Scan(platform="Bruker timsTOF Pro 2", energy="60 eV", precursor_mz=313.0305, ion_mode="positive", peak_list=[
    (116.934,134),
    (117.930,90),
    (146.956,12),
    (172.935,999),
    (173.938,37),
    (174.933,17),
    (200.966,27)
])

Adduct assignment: [M+H]+. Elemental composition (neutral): C11H13BrN4O2. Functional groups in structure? amide, pyrazole, aryl bromide. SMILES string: CCc1cnc(NC(=O)c2c(Br)cnn2CC)o1. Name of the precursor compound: 4-bromo-1-ethyl-N-(5-ethyl-1,3-oxazol-2-yl)-1H-pyrazole-5-carboxamide.
